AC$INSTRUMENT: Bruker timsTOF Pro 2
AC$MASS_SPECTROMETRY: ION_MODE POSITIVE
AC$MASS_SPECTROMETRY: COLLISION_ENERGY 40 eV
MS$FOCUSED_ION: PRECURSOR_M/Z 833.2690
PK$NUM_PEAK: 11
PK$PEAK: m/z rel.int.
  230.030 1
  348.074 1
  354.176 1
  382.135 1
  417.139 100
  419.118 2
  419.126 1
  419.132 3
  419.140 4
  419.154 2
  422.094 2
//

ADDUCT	[2M+H]+
NEUTRAL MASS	416.1307
FORMULA	C23H20N4O2S
